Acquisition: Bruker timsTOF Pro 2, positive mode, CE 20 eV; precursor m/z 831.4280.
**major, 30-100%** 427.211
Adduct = [2M+Na]+
Formula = C24H28N4O2
